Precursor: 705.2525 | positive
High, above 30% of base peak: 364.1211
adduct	[2M+Na]+
neutral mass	341.1310
formula	C17H19N5OS
rdbe	11
instrument	Bruker timsTOF Pro 2
collision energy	20/40/60 eV combined
ccs	247.3
